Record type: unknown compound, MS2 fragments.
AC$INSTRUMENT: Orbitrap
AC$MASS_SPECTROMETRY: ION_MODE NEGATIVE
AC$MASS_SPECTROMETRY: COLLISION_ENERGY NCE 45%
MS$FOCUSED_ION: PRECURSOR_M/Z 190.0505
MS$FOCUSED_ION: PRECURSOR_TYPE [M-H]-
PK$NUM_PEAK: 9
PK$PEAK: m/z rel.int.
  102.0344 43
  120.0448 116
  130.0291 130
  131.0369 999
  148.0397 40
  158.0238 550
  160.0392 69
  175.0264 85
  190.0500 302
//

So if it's [M-H]-, the molecule itself is 190.0505 + 1.0073 = 191.0578 Da.
Even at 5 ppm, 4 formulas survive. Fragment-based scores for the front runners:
C8H11F2NS -1.3 ppm, 4%
C5H10ClN5O +2.0 ppm, 2%
C10H9NO3 -2.4 ppm, 100%
Evidence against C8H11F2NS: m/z 131.0369 is matched only by C8H5NO- from C10H9NO3.
Preferred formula C10H9NO3 -- -2.4 ppm, RDBE 7, strongest fragment support.
Interpreting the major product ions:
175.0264 C9H5NO3-, loss of a methyl radical (CH3)
160.0392 C9H6NO2-, loss of formaldehyde (CH2O)
158.0238 C9H4NO2-, loss of methanol (CH4O)
148.0397 C8H6NO2-, loss of C2H2O
131.0369 C8H5NO-, loss of C2H3O2
130.0291 C8H4NO-, loss of C2H4O2
102.0344 C7H4N-, loss of C3H4O3
Substructure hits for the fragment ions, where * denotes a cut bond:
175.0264 *OC(=O)c1c[nH]c2ccc(O)cc12
160.0392 *C(=O)c1c[nH]c2ccc(O)cc12
158.0238 *C(=O)c1c[nH]c2ccc(O)cc12
131.0369 *c1c[nH]c2ccc(O)cc12
Natural-product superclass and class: Alkaloids / Tryptophan alkaloids / Simple indole alkaloids
Predominant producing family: Thorectidae
What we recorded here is Methyl 5-hydroxy-1H-indole-3-carboxylate, with formula C10H9NO3 and SMILES COC(=O)c1c[nH]c2ccc(O)cc12.
